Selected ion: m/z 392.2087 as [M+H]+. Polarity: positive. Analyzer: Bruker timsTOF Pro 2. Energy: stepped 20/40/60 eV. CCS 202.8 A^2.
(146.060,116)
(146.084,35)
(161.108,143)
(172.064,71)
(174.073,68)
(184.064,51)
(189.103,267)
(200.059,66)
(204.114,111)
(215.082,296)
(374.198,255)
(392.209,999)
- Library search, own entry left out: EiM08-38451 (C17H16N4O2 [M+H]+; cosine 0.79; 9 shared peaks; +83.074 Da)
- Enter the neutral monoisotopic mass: 391.2008
- Formula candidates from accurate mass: C22H25N5O2 (+1.5 ppm), C14H30ClN9S (-4.9 ppm), C19H26F5N3 (-8.3 ppm); 64 CHNOPSFCl formulas within 10 ppm
- Composition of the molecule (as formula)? C22H25N5O2
- What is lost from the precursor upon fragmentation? H2O (water) to 374.198
- Which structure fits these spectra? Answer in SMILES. COc1ccc(-n2nc(C(=O)Nc3ccc(N4CCCCC4)cn3)cc2C)cc1
- Proper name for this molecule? 1-(4-methoxyphenyl)-5-methyl-N-[5-(piperidin-1-yl)pyridin-2-yl]-1H-pyrazole-3-carboxamide
